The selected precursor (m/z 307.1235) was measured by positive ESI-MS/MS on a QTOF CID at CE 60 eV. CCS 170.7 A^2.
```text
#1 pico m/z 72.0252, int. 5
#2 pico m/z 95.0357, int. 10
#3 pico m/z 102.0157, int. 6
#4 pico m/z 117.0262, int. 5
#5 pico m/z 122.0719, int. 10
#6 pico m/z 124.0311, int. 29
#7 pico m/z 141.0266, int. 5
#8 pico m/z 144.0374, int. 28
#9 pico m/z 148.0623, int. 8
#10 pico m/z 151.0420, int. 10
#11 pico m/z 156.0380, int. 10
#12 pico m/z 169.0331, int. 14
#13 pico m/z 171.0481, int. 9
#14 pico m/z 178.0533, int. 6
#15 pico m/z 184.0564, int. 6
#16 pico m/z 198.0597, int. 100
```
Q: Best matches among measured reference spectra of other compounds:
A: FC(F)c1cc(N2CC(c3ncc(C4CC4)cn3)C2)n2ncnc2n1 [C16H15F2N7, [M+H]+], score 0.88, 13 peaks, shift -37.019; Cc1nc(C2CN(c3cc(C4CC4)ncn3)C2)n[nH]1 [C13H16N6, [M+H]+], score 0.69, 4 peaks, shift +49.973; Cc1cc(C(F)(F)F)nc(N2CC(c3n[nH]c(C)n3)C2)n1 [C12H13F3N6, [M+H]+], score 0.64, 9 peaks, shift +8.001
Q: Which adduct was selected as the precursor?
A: [M+H]+
Q: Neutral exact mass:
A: 306.1153
Q: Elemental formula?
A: C12H12F2N8
Q: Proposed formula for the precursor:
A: C12H13F2N8+
Q: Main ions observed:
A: 198.0597 C7H6F2N5+, 169.0331 C6H3F2N4+, 122.0719 C6H8N3+
Q: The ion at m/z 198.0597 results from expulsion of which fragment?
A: C5H7N3
Q: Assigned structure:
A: Cc1nc(C2CN(c3cc(C(F)F)nc4ncnn34)C2)n[nH]1
